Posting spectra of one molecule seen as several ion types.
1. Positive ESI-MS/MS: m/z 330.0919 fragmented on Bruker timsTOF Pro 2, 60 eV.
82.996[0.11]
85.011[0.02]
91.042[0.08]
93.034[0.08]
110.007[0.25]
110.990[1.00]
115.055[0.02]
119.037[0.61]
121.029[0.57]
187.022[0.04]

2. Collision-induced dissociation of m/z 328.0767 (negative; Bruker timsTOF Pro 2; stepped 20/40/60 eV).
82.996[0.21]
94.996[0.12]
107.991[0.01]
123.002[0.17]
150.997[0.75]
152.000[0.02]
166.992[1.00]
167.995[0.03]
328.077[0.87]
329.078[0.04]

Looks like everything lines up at 329.0846 from 330.0919 as [M+H]+, 329.0840 from 328.0767 as [M-H]- neutral.
Formula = C16H15N3O3S
Fragments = from the [M+H]+ precursor, 110.990 C5H3OS+; 110.007 C5H4NS+; 93.034 C6H5O+; 82.996 C4H3S+
Smiles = CC(C)Oc1ccc(-c2nonc2NC(=O)c2cccs2)cc1
